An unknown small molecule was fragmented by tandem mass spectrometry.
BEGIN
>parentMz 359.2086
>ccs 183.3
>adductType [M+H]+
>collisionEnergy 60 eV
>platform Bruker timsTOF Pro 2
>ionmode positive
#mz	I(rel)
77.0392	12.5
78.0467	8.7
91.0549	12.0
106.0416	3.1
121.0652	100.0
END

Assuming [M+H]+, subtracting the adduct gives 359.2086 - 1.0073 = 358.2013 Da for the neutral.
Mass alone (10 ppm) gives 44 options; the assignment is C19H26N4O3, error +2.3 ppm, RDBE 9.
Interpreting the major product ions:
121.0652 C8H9O+, loss of C11H18N4O2; methoxybenzyl
106.0416 C5H4N3+, loss of C14H23NO3
91.0549 C7H7+, loss of C12H20N4O3; benzyl/tropylium
78.0467 C6H6+, loss of C13H21N4O3
77.0392 C6H5+, loss of C13H22N4O3; phenyl
Hence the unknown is COc1ccc(CN2CCCN(c3cncc(OCCO)n3)CC2)cc1, corresponding to C19H26N4O3.
